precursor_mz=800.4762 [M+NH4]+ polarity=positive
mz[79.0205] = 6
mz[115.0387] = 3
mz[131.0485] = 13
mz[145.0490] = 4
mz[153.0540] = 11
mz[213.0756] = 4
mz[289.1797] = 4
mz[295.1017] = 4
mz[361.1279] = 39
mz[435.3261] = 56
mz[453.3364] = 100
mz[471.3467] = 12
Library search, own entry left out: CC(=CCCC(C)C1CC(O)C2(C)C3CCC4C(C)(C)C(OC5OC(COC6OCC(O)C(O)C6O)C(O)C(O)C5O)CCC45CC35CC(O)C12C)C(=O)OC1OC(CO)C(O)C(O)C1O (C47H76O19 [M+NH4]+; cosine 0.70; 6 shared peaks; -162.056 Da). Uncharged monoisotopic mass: 782.4453. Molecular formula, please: C41H66O14. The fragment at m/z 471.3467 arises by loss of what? C11H23NO10. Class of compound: Steroidal glycosides. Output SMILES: CC(=CCCC(C)C1CC(O)C2(C)C3CCC4C(C)(C)C(OC5OCC(O)C(O)C5OC5OC(CO)C(O)C(O)C5O)CCC45CC35CC(O)C12C)C(=O)O. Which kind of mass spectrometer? Orbitrap ID-X. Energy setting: NCE 15.
